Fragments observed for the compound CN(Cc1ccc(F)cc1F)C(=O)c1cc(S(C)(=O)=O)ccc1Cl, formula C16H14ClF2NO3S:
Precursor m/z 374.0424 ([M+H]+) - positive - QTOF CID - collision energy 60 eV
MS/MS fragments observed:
+++ (above 30% of base peak) | 127.036
++ (5-30%) | 107.030 101.020
Collision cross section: 182.7
